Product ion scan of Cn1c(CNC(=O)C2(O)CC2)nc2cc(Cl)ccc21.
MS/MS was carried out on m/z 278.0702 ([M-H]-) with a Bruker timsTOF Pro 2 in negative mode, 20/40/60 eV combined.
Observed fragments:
strong, above 30% of base peak at m/z 165.023,278.071,250.075.
medium, 5-30% at m/z 220.029,135.996,180.034,178.018,260.059.
weak, below 5% at m/z 129.046,179.038,151.007,235.052.
CCS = 164.2
